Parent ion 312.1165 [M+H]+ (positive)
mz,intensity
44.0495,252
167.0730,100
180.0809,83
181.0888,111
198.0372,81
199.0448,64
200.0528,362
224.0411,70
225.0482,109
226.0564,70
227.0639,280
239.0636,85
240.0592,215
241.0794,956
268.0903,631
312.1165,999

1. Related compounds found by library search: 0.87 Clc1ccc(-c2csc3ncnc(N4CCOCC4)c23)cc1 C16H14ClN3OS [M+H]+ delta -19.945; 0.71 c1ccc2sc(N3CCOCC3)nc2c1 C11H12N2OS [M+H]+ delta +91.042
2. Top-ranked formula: C17H17N3OS
3. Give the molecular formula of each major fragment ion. 268.0903 C15H14N3S+, 240.0592 C13H10N3S+, 239.0636 C14H11N2S+, 227.0639 C13H11N2S+, 226.0564 C13H10N2S+, 225.0482 C13H9N2S+, 224.0411 C13H8N2S+, 44.0495 C2H6N+
4. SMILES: C1COCCN1c1ncnc2sc(C)c(-c3ccccc3)c12
5. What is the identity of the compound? 4-{6-methyl-5-phenylthieno[2,3-d]pyrimidin-4-yl}morpholine
6. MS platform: Orbitrap ID-X
7. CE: NCE 60
